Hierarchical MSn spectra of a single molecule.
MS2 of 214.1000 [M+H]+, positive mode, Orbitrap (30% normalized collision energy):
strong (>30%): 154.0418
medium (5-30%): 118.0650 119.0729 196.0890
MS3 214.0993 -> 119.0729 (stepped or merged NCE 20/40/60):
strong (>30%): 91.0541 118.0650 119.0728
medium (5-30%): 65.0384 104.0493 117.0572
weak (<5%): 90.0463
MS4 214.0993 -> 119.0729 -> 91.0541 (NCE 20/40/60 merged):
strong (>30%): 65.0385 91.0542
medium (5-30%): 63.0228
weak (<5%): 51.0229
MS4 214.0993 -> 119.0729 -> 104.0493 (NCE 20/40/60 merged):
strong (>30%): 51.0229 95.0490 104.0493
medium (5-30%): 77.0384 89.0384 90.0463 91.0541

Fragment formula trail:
C11H17ClNO+ -(C3H8ClO)-> C8H9N+ -(CH2N)-> C7H7+
C11H17ClNO+ -(C3H8ClO)-> C8H9N+ -(CH3)-> C7H6N+
1. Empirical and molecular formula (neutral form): C11H16ClNO
2. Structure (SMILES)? CC(C)NCC(O)c1ccccc1Cl
3. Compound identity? Clorprenaline
